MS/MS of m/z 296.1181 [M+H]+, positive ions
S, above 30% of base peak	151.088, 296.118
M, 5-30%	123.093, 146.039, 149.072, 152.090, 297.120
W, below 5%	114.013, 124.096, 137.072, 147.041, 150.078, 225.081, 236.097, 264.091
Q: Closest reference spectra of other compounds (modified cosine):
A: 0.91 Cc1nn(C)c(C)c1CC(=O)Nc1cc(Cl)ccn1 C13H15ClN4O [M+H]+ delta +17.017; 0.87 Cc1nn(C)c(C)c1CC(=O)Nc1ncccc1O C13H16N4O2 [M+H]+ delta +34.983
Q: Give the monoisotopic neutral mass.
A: 295.1103
Q: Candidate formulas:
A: C20H13N3 (-0.4 ppm), C12H17N5O2S (+1.8 ppm), C9H16ClF2N7 (-5.3 ppm); 29 CHNOPSFCl formulas within 10 ppm
Q: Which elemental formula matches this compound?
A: C12H17N5O2S
Q: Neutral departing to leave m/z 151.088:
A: C4H7N3OS
Q: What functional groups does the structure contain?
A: amide; methoxy; pyrazole
Q: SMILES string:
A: COCc1nsc(NC(=O)Cc2c(C)nn(C)c2C)n1
Q: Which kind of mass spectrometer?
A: Bruker timsTOF Pro 2
Q: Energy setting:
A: 20 eV
Q: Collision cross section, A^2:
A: 174.0
